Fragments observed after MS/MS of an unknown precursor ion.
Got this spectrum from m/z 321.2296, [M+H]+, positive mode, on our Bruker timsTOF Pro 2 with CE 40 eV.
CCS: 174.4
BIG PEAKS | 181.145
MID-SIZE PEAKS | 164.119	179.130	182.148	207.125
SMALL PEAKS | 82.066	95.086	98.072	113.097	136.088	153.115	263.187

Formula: C17H28N4O2
Groups: amide; piperidine
Smiles: CCC1OCCCC1C(=O)N1CCC(c2nncn2CC)CC1
